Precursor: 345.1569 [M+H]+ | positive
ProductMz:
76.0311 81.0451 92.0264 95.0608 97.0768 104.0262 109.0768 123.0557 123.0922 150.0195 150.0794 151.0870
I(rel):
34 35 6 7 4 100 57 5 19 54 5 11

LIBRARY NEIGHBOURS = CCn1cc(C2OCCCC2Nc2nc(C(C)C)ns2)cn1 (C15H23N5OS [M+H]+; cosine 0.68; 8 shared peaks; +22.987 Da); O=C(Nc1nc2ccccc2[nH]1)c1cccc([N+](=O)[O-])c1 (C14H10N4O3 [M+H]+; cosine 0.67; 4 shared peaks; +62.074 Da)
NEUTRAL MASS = 344.1485
FORMULA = C17H20N4O4
PRECURSOR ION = C17H21N4O4+
SMILES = CCn1cc(C2OCCCC2NC(=O)c2cccc([N+](=O)[O-])c2)cn1
NAME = N-[(2R,3S)-2-(1-ethyl-1H-pyrazol-4-yl)oxan-3-yl]-3-nitrobenzamide
INSTRUMENT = Bruker timsTOF Pro 2
COLLISION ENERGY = 60 eV
CCS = 185.2
